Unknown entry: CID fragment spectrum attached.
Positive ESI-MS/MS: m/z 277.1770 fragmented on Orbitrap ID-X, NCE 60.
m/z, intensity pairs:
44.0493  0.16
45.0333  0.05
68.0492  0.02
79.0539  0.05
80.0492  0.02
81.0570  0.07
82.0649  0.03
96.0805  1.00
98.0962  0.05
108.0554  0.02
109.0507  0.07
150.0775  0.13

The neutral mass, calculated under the [M+H]+ assumption, is 277.1770 - 1.0073 = 276.1697 Da.
My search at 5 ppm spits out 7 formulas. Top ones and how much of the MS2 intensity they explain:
C13H20N6O -0.5 ppm, 100%
C13H28N2S2 +1.2 ppm, 80%
C12H24N2O5 +4.4 ppm, 83%
C10H21FN6O2 -4.6 ppm, 87%
The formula C13H20N6O best accounts for the observed fragments, at -0.5 ppm and RDBE 7.
Main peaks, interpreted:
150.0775 C6H8N5+, loss of C7H13NO
98.0962 C6H12N+, loss of C7H9N5O
96.0805 C6H10N+, loss of C7H11N5O
81.0570 C5H7N+, loss of C8H14N5O
79.0539 C6H7+, loss of C7H14N6O
45.0333 C2H5O+, loss of C11H16N6
44.0493 C2H6N+, loss of C11H15N5O
Substructure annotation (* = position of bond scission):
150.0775 *Nc1cc(C)nc2ncnn12
98.0962 *CC1(C*)CCCN1
96.0805 *CC1(C*)CCCN1
ID: COCC1(CNc2cc(C)nc3ncnn23)CCCN1  FORMULA: C13H20N6O
